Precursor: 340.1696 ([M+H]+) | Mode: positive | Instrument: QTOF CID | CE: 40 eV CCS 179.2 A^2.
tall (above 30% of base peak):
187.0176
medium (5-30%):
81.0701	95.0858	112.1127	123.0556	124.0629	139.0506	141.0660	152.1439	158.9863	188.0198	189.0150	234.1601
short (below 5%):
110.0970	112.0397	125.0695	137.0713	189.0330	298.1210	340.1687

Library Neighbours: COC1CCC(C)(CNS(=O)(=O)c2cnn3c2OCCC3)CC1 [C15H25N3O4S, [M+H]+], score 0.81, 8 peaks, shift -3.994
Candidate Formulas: C16H25N3O3S (+1.9 ppm), C11H20F3N7O2 (-2.2 ppm), C12H25N3O8 (-5.4 ppm), C14H24F3N3OS (+9.2 ppm), C12H21N9OS (+9.9 ppm); 42 CHNOPSFCl formulas within 10 ppm
Formula: C16H25N3O3S
Fragments: 158.9863 C4H3N2O3S+, 123.0556 C6H7N2O+, 112.1127 C7H14N+
Groups: sulfonamide, piperidine, pyrazole
Smiles: C=CCC1N(S(=O)(=O)c2cnn3c2OCCC3)CCCC1(C)C
